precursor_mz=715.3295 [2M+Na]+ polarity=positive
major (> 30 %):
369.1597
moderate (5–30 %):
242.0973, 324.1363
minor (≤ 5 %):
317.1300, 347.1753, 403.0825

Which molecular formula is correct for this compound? C19H23FN2O3. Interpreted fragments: 242.0973 C15H13FNO+. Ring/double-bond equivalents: 9. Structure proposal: O(C)c1cccc(C2(NC(=O)c3c(C)ccn3C)CCOCC2)c1F. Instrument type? Bruker timsTOF Pro 2. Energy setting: 40 eV. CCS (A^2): 246.9.
